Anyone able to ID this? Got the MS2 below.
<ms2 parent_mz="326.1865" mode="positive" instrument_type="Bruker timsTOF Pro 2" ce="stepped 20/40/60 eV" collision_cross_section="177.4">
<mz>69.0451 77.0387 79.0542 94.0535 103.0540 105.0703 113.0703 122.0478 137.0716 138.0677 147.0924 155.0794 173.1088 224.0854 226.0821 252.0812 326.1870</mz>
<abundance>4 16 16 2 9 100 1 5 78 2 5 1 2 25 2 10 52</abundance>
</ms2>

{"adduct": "[M+H-H2O]+", "formula": "C19H25N3O3", "smiles": "Cc1ccccc1COCC(=O)NC1CC(Cn2cccn2)CC1O", "name": "rac-N-[(1R,2R)-2-hydroxy-4-[(1H-pyrazol-1-yl)methyl]cyclopentyl]-2-[(2-methylphenyl)methoxy]acetamide"}
